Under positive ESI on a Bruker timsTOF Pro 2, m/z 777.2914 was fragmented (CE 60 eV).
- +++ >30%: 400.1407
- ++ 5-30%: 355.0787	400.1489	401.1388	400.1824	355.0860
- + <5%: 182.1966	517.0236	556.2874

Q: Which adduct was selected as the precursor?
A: [2M+Na]+
Q: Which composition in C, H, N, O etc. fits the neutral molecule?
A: C19H24ClN3O3
